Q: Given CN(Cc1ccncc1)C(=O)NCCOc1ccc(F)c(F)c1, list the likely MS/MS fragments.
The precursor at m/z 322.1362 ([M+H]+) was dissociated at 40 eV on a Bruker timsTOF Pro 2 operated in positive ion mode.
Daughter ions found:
80.0494 / 17 (C5H6N+), 92.0494 / 3 (C6H6N+), 93.0574 / 5 (C6H7N+), 94.0651 / 6 (C6H8N+), 107.0605 / 3 (C6H7N2+), 121.0764 / 100 (C7H9N2+), 123.0921 / 3 (C7H11N2+)
CCS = 166.2
